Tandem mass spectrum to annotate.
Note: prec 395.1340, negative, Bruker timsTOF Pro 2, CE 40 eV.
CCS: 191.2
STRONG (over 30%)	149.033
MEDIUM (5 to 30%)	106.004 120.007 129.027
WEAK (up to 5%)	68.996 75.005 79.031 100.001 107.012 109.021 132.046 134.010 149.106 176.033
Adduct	[M-H]-
Formula	C18H19F3N4O3
Smiles	Cc1ccc(NC(=O)c2cnn(C)c2C(F)(F)F)cc1C(=O)N1CCOCC1
